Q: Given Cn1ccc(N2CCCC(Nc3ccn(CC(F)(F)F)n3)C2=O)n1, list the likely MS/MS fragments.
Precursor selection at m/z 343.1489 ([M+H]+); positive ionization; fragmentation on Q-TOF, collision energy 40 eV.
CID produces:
108.056 5 "C5H6N3+"; 148.088 3; 150.103 100; 160.088 2; 176.044 3 "C6H5F3N3+";
218.091 7 "C9H11F3N3+"; 285.126 3 "C14H14FN6+"; 325.138 5 "C14H16F3N6+"
